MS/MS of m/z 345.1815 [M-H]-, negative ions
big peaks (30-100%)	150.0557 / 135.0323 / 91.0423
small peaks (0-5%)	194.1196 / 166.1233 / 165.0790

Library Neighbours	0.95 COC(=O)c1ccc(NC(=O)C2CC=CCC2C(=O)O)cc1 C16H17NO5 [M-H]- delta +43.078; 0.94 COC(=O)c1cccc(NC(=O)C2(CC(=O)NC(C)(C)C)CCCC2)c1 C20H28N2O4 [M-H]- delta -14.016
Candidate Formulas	C16H30ClF3O2 (+0.4 ppm), C19H26N2O4 (-1.4 ppm), C19H32ClFS (-2.7 ppm), C9H27FN8O3S (-6.7 ppm); 38 CHNOPSFCl formulas within 10 ppm
Formula	C19H26N2O4
Precursor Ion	C19H25N2O4-
Fragments	194.1196 C11H16NO2-, 150.0557 C8H8NO2-, 135.0323 C7H5NO2-, 91.0423 C6H5N-
Groups	ester; amide; methoxy; benzene ring
Smiles	COC(=O)c1cccc(NC(=O)C2(CC(=O)NC(C)C)CCCC2)c1
Instrument	Bruker timsTOF Pro 2
Collision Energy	40 eV
Ccs	197.4
